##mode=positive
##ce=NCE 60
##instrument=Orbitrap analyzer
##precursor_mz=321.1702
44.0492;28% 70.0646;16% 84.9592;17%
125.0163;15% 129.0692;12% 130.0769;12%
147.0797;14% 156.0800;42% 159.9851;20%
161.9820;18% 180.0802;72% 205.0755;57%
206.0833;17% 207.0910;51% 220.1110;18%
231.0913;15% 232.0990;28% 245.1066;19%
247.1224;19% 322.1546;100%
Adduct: [M+H]+
Neutral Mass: 320.1637
Candidate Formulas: C11H24N6O3S (-0.4 ppm), C18H24O5 (+1.7 ppm), C16H26F2O2S (+2.4 ppm), C19H20N4O (-2.5 ppm), C13H25ClN4O3 (+4.4 ppm); 16 CHNOPSFCl formulas within 5 ppm
Formula: C19H20N4O
Fragments: 247.1224 C17H15N2+; 245.1066 C17H13N2+; 232.0990 C16H12N2+; 207.0910 C14H11N2+; 206.0833 C14H10N2+; 205.0755 C14H9N2+; 70.0646 C4H8N+; 44.0492 C2H6N+
Class: Phenylpiperidines
Groups: amide, secondary amine, benzene ring, piperidine, pyrazole
Smiles: NC(=O)c1cccc2cn(-c3ccc(C4CCCNC4)cc3)nc12
Name: Niraparib
